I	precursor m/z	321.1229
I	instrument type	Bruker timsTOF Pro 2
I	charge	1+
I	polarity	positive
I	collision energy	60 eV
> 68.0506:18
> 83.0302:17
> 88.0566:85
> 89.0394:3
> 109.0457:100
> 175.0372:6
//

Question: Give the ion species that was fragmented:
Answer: [M+H]+
Question: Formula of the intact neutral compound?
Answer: C14H16F4N2O2
Question: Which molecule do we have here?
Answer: (2R,4S)-4-fluoro-N-methyl-N-{[2-(trifluoromethoxy)phenyl]methyl}pyrrolidine-2-carboxamide
Question: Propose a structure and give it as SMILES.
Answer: CN(Cc1ccccc1OC(F)(F)F)C(=O)C1CC(F)CN1
